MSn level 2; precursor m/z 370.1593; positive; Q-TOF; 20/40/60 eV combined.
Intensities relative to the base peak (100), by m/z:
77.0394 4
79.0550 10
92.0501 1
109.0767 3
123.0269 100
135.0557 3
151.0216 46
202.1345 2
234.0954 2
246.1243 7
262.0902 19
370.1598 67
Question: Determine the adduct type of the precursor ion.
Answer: [M+H]+
Question: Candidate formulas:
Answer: C18H17F2N7 (+1.8 ppm), C20H23N3O2S (+2.5 ppm), C17H27ClF3NS (+4.2 ppm), C13H23F3N5O2P (-5.8 ppm), C15H21F2N7S (-7.3 ppm); 75 CHNOPSFCl formulas within 10 ppm
Question: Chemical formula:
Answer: C20H23N3O2S
Question: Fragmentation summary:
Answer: 262.0902 C14H16NO2S+, 246.1243 C13H16N3O2+, 151.0216 C8H7OS+, 123.0269 C7H7S+, 79.0550 C6H7+
Question: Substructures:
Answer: amide, pyridine, piperidine, thiophene
Question: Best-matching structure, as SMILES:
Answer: C1C(C(=O)Nc2ccc(C)cn2)CCCN1C(=O)c1sccc1C1CC1
